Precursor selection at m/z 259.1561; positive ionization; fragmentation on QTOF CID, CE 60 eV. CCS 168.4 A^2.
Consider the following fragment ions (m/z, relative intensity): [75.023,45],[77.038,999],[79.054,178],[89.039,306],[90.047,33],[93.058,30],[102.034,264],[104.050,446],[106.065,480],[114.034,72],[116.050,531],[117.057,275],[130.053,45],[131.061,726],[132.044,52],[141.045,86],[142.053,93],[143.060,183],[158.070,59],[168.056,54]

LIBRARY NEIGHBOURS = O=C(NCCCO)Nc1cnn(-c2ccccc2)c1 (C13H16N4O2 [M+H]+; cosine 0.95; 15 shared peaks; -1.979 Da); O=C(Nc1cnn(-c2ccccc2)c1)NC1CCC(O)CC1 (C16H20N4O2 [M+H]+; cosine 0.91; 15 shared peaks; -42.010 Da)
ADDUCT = [M+H]+
NEUTRAL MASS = 258.1481
CANDIDATE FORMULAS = C14H18N4O (+3.0 ppm), C14H26S2 (+4.8 ppm), C7H15FN10 (+8.9 ppm); 10 CHNOPSFCl formulas within 10 ppm
FORMULA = C14H18N4O
PRECURSOR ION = C14H19N4O+
DIAGNOSTIC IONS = 77.038 = phenyl
GROUPS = urea; benzene ring; pyrazole
SMILES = CCC(C)NC(=O)Nc1cnn(-c2ccccc2)c1
